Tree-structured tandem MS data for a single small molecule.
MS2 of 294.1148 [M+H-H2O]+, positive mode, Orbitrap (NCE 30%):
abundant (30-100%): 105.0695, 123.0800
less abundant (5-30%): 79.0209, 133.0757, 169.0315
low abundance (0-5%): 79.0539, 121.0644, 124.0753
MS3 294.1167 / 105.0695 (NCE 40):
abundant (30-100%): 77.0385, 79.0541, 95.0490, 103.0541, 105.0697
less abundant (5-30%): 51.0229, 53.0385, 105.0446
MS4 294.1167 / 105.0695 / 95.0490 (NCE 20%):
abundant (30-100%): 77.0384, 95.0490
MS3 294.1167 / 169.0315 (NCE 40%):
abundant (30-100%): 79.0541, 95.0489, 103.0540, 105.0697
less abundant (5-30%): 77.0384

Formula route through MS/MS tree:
C15H20NO3S+, minus C7H11NO3S gives C8H9+
C15H20NO3S+, minus C7H11NO gives C8H9O2S+
Elemental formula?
C15H21NO4S
Molecular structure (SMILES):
Cc1ccc(C)c(S(=O)(=O)N2CCCC2CCC(=O)O)c1
